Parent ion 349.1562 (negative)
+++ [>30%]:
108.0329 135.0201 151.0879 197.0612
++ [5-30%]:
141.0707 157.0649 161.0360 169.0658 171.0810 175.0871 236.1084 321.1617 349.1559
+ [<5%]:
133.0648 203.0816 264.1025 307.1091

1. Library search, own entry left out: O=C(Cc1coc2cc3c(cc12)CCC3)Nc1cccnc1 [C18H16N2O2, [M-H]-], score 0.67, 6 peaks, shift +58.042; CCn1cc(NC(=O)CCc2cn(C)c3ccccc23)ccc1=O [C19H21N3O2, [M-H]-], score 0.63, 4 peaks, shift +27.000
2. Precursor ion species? [M-H]-
3. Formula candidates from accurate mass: C21H22N2O3 (+1.2 ppm), C18H23FN2O4 (-2.0 ppm), C9H25F2N6O4P (-2.3 ppm), C11H23ClF4N6 (+7.4 ppm), C18H23F5O (-9.8 ppm); 56 CHNOPSFCl formulas within 10 ppm
4. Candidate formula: C21H22N2O3
5. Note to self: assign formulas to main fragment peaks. 197.0612 C13H9O2-; 175.0871 C10H11N2O-; 171.0810 C12H11O-; 169.0658 C12H9O-; 151.0879 C8H11N2O-; 141.0707 C11H9-; 135.0201 C6H3N2O2-; 108.0329 C5H4N2O-
6. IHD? 12
7. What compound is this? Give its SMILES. CCCn1cc(NC(=O)Cc2coc3cc4c(cc23)CCC4)ccc1=O
8. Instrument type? Bruker timsTOF Pro 2
9. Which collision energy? 40 eV
10. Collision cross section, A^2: 196.1
